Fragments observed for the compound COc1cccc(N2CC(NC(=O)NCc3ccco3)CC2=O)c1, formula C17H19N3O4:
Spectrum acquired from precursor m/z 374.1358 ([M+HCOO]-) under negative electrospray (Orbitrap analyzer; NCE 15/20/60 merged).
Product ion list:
41.9980(27)
44.9977(999)
66.0343(25)
96.0449(303)
139.0506(47)
173.0473(33)
188.0708(149)
328.1294(571)
374.1347(63)
